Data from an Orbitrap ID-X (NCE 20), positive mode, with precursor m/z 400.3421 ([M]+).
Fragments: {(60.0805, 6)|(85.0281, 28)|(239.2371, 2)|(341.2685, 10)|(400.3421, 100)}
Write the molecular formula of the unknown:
C23H46NO4+
Compound:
Palmitoylcarnitine
Structure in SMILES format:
CCCCCCCCCCCCCCCC(=O)OC(CC(=O)O)C[N+](C)(C)C
Where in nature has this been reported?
Homo sapiens
